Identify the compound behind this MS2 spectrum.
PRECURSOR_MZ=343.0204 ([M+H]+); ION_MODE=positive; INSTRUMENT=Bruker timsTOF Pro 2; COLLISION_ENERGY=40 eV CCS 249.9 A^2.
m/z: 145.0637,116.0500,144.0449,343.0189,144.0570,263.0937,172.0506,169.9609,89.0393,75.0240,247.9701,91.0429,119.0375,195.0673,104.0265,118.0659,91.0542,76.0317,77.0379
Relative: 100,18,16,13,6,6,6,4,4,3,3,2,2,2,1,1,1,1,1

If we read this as [M+H]+, the neutral should be 343.0204 - 1.0073 = 342.0131 Da.
The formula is C15H11BrN4O (+4.4 ppm, RDBE 12).
Can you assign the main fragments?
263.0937 C15H11N4O+, loss of hydrogen bromide (BrH)
172.0506 C9H6N3O+, loss of C6H6BrN
169.9609 C6H5BrN+, loss of C9H7N3O
144.0570 C8H6N3+, loss of C7H6BrNO
89.0393 C7H5+, loss of C8H7BrN4O
Pretty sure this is c1(Br)ccccc1NC(=O)c1cccc(-n2ccnn2)c1 - formula checks out as C15H11BrN4O.
